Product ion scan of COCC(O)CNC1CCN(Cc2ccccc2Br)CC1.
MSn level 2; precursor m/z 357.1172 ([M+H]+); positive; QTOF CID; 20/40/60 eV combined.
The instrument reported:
# dominant (over 30%)
168.965, 252.039
# intermediate (5 to 30%)
90.047, 357.118
# minor (up to 5%)
89.039
